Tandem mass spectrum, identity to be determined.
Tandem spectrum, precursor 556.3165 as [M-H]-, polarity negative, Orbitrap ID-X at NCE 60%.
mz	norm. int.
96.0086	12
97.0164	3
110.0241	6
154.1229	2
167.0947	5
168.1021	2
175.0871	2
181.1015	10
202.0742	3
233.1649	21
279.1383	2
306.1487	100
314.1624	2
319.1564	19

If [M-H]- is correct, the neutral compound is 556.3165 + 1.0073 = 557.3238 Da.
Mass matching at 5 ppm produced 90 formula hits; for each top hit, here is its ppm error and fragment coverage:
C27H40FN9O3 -0.1 ppm, 100%
C28H44N7O3P -1.0 ppm, 100%
C34H43N3O4 -2.8 ppm, 100%
Fragment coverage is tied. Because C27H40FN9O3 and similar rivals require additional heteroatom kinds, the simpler C34H43N3O4 is chosen (-2.8 ppm; RDBE 15).
Assigned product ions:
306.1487 C20H20NO2-, loss of C14H22N2O2
233.1649 C14H21N2O-, loss of C20H21NO3
181.1015 C14H13-, loss of C20H29N3O4
167.0947 C9H13NO2-, loss of C25H29N2O2
110.0241 C5H4NO2-, loss of C29H38N2O2
97.0164 C4H3NO2-, loss of C30H39N2O2
96.0086 C4H2NO2-, loss of C30H40N2O2
Annotated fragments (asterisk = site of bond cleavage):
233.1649 *NC(C(=O)NC(C)c1ccccc1)C(C)(C)C
181.1015 *Cc1ccc(-c2ccccc2)c(C)c1
What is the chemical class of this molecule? Carboxylic acids and derivatives / Amino acids, peptides, and analogues
Taken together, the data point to Cc1cc(CCCC(CC(=O)NO)C(=O)NC(C(=O)NC(C)c2ccccc2)C(C)(C)C)ccc1-c1ccccc1 (C34H43N3O4).
